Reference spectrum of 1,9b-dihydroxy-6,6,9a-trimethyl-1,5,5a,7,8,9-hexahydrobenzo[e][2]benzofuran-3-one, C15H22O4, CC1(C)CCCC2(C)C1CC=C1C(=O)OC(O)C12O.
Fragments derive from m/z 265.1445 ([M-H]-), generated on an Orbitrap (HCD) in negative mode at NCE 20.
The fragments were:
strong (>30%): 265.143 [C15H21O4-] 221.154 [C14H21O2-]
medium (5-30%): 71.014 [C3H3O2-]
weak (<5%): 237.149 [C14H21O3-] 185.133 [C14H17-]
